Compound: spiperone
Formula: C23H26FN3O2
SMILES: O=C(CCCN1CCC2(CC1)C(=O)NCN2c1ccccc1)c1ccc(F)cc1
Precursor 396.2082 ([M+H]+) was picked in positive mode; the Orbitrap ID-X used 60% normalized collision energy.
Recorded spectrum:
HIGH (30-100%): 123.0239 [C7H4FO+] / 98.0598 [C5H8NO+] / 165.0710 [C10H10FO+]
MID (5-30%): 106.0649 [C7H8N+]
LOW (0-5%): 55.0540 [C4H7+] / 70.0648 [C4H8N+]
